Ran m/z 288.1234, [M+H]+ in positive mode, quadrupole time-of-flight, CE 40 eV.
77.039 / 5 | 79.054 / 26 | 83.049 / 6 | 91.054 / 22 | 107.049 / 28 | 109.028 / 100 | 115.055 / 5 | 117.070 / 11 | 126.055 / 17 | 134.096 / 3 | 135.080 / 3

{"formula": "C16H17NO4", "diagnostic_ions": "77.039 = phenyl", "groups": "carboxylic acid; amide; benzene ring; furan", "smiles": "CCC(NC(=O)c1ccc(C)o1)(C(=O)O)c1ccccc1"}
